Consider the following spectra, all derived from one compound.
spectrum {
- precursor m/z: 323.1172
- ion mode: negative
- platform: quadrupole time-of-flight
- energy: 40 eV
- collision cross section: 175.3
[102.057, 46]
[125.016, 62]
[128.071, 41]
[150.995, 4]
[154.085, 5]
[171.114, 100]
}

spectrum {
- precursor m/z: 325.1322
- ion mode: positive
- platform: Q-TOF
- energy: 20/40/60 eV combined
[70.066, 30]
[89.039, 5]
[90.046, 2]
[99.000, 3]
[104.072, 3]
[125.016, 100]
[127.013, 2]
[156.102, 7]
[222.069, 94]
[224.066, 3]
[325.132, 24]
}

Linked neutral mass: 324.1245 from 323.1172 as [M-H]-; 324.1249 from 325.1322 as [M+H]+
FORMULA: C16H21ClN2O3
FRAGMENTS: from the [M-H]- precursor, 171.114 C8H15N2O2-, 154.085 C8H12NO2-, 128.071 C6H10NO2-, 125.016 C7H6Cl-, 102.057 C4H8NO2-
SMILES: CCN(CC(=O)O)C1CC(NC(=O)Cc2ccccc2Cl)C1
